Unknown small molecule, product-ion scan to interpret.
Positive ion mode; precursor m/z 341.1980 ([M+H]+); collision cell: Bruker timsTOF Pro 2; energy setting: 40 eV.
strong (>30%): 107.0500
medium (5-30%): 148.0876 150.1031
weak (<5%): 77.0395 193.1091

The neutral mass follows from [M+H]+ as 341.1980 - 1.0073 = 340.1907 Da.
Of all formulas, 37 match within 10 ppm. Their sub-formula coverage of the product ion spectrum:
C12H24N10S +0.3 ppm, 100%
C19H24N4O2 +2.3 ppm, 100%
C18H28O6 +6.3 ppm, 100%
Candidates C19H24N4O2 and C18H28O6 explain the spectrum equally; C19H24N4O2 is correct (+2.3 ppm, RDBE 10).
Annotated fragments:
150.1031 C8H12N3+, loss of C11H13NO2
148.0876 C8H10N3+, loss of C11H15NO2
107.0500 C7H7O+, loss of C12H18N4O; hydroxybenzyl
77.0395 C6H5+, loss of C13H20N4O2; phenyl
Fragment-to-structure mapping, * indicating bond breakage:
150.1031 *c1ccnc(N2CCCC2)n1
148.0876 *c1ccnc(N2CCCC2)n1
107.0500 *Cc1ccc(O*)cc1
77.0395 *c1ccc(*)cc1
Hence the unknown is CC(C)Oc1ccc(CNC(=O)c2ccnc(N3CCCC3)n2)cc1, corresponding to C19H24N4O2.
